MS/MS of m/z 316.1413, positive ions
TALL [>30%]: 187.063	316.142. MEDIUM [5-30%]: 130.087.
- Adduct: [M+H]+
- Computed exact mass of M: 315.1331
- Based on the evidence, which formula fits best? C15H17N5O3
- Exercise: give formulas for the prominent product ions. 187.063 C9H7N4O+; 130.087 C6H12NO2+
- Sum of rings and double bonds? 10
- Tentative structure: O=C(O)C1CCCN(C(=O)Nc2cnn(-c3ccncc3)c2)C1
- Instrument: Bruker timsTOF Pro 2
- Energy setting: 20 eV
- CCS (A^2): 179.8
